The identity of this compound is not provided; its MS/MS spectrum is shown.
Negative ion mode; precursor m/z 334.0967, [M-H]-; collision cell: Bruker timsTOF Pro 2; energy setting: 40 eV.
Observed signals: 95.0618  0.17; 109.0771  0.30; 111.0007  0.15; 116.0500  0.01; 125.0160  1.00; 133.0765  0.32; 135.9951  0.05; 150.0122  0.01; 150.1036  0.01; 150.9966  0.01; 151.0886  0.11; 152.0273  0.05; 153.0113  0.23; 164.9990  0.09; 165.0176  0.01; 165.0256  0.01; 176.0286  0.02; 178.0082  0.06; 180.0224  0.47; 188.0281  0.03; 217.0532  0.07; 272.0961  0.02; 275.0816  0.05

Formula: C16H18ClN3O3
What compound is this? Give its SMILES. CCc1cc(C(=O)N(CC(=O)O)Cc2ccc(Cl)cc2)n(C)n1
